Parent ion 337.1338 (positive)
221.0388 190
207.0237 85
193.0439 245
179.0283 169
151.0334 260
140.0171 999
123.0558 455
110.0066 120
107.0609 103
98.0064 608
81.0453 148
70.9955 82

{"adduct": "[M+H]+", "formula": "C15H20N4O3S", "rdbe": "8", "smiles": "Cc1noc(C)c1-c1nc(C)c(C(=O)NCC(=O)N(C)CC)s1", "instrument": "Bruker timsTOF Pro 2", "collision_energy": "60 eV", "ccs": "186.3"}
